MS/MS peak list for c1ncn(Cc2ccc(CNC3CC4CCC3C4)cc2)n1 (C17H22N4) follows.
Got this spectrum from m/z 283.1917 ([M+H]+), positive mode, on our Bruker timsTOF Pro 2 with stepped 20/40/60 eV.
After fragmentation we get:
67.054 6 C5H7+
77.038 10 C6H5+
91.054 53 C7H7+
93.070 6 C7H9+
95.086 37 C7H11+
101.039 3 C8H5+
103.055 6 C8H7+
110.096 4 C7H12N+
116.050 4 C8H6N+
117.057 8 C8H7N+
118.065 78 C8H8N+
120.081 15 C8H10N+
128.050 13
130.066 3 C9H8N+
145.076 30
170.072 2 C10H8N3+
172.087 100 C10H10N3+
189.114 19 C10H13N4+
214.159 9 C15H20N+
283.192 99 C17H23N4+
CCS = 177.6
